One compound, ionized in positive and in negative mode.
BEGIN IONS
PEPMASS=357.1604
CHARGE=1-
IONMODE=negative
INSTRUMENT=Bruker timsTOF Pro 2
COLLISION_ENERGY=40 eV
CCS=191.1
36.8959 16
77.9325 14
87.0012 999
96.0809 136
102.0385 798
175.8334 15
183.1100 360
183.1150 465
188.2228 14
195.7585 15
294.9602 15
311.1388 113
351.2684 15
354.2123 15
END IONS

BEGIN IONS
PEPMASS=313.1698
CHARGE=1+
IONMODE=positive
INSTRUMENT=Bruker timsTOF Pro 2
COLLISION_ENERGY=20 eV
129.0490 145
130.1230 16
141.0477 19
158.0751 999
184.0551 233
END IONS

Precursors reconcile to 312.1622 from 357.1604 as [M+HCOO]-; 312.1625 from 313.1698 as [M+H]+.
Formula	C14H24N4O2S
Fragments	from the [M+H]+ precursor, 184.0551 C7H10N3OS+; 158.0751 C6H12N3S+; 129.0490 C5H9N2S+
Smiles	CC(C)c1nnc(CNC(=O)NC(C)C2CCOCC2)s1
